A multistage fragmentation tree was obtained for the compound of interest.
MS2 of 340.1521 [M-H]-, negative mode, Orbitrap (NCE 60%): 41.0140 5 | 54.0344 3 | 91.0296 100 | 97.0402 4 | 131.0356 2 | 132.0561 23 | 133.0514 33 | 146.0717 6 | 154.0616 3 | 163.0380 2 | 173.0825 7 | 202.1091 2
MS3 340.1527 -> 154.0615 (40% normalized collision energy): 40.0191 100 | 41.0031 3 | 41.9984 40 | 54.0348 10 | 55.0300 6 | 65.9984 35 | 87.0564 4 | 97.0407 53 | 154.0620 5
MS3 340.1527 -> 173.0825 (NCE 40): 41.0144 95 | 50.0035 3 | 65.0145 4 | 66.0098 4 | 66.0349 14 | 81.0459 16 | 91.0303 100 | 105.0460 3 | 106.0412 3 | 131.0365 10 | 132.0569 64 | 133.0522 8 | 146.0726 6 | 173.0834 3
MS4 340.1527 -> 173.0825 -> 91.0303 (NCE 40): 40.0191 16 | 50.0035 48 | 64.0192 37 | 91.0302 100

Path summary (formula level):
C16H18N7O2- -(C10H10N4)-> C6H8N3O2-
C16H18N7O2- -(C7H9N3O2)-> C9H9N4- -(C4H6N2)-> C5H3N2-
{"formula": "C16H19N7O2", "smiles": "Cn1c(N2CCC(Nc3ncnn4cccc34)C2)cc(=O)n(C)c1=O"}
